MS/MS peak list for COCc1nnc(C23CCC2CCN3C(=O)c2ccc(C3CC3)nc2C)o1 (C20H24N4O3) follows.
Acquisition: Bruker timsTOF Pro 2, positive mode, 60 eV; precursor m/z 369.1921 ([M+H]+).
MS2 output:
(77.0394 | 75)(C6H5+) (79.0551 | 55)(C6H7+) (90.0470 | 36)(C7H6+) (91.0551 | 64) (103.0548 | 57)(C8H7+) (104.0501 | 82)(C7H6N+) (105.0706 | 199) (106.0655 | 36)(C7H8N+) (115.0549 | 147)(C9H7+) (117.0578 | 990)(C8H7N+) (130.0656 | 148)(C9H8N+) (131.0733 | 186)(C9H9N+) (132.0812 | 999)(C9H10N+) (159.0923 | 26)(C10H11N2+) (160.0763 | 368)(C10H10NO+) (254.1298 | 63)
Collision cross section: 181.8
